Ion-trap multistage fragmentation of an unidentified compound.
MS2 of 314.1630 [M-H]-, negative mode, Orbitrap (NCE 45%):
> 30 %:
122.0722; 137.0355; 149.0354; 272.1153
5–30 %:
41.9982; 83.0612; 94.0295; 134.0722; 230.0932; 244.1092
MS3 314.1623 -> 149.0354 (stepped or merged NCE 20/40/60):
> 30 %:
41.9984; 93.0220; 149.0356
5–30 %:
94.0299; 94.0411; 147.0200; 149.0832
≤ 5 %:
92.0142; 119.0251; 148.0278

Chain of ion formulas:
C16H20N5O2- -(C9H15N3)-> C7H5N2O2-
What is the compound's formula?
C16H21N5O2
SMILES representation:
CC(C)n1cnnc1C1CCN(C(=O)c2cncc(O)c2)CC1
